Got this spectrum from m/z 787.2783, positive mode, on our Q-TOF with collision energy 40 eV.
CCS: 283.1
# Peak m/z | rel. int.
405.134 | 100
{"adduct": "[2M+Na]+", "formula": "C20H19FN4O3", "rdbe": "13"}
